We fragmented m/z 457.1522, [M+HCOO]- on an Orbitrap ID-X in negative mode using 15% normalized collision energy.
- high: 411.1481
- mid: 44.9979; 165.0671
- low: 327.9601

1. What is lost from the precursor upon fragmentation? CH2O2 (formic acid from the adduct) to 411.1481
2. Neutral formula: C24H20N4O3
3. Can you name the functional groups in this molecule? amide, lactam, benzene ring, pyridine, indole
4. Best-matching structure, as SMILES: O=C(CN1C(=O)c2cccnc2Oc2ccccc21)NCCc1c[nH]c2ccccc12
